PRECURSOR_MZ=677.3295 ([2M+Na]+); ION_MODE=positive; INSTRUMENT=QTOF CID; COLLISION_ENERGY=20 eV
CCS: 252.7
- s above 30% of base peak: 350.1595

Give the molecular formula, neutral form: C17H21N5O2
Unsaturation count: 10
